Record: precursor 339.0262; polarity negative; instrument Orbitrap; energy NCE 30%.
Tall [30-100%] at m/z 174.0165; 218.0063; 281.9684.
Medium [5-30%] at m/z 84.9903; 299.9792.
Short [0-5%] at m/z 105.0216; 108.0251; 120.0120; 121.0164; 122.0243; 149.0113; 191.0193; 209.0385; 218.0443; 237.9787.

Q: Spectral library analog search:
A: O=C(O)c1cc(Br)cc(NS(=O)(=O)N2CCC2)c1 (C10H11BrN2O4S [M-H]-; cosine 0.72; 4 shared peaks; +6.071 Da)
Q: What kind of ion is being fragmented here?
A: [M-H]-
Q: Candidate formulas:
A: C11H11F3N2O5S (-1.8 ppm), C10H15ClFN4O2PS (+2.6 ppm), C11H18Cl2N4S2 (-4.5 ppm); 68 CHNOPSFCl formulas within 5 ppm
Q: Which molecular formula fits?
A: C11H11F3N2O5S
Q: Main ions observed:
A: 281.9684 C8H3F3NO5S-; 237.9787 C7H3F3NO3S-; 84.9903 CF3O-
Q: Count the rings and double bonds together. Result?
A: 6
Q: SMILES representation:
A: O=C(O)c1ccc(OC(F)(F)F)c(NS(=O)(=O)N2CCC2)c1
